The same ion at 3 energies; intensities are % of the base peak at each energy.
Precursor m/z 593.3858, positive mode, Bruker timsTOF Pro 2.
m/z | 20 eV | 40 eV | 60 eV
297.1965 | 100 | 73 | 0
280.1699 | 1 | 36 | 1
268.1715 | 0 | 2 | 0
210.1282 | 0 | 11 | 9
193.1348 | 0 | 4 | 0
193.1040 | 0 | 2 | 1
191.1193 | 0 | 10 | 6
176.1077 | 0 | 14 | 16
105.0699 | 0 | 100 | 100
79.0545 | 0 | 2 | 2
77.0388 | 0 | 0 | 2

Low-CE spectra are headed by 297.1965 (C19H25N2O+); high-CE spectra are headed by 105.0699 (C8H9+).
- Anyone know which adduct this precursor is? [2M+H]+
- Give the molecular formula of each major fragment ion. 297.1965 C19H25N2O+, 280.1699 C19H22NO+, 210.1282 C15H16N+, 191.1193 C11H15N2O+, 176.1077 C11H14NO+, 105.0699 C8H9+
- Neutral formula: C19H24N2O
- SMILES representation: C(=O)(CCC)Nc1cccc(CNCc2ccc(C)cc2)c1
